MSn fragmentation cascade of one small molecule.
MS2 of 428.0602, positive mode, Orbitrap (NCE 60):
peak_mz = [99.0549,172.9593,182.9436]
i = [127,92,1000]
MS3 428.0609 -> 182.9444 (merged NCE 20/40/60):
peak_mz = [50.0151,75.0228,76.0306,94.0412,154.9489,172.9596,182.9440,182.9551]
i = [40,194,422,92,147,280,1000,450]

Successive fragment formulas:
C20H19BrN3O3+ -(C13H15N3O2)-> C7H4BrO+
adduct: [M+H]+
formula: C20H18BrN3O3
smiles: Cc1cc(NC(=O)C(Cc2ccccc2)NC(=O)c2cccc(Br)c2)no1
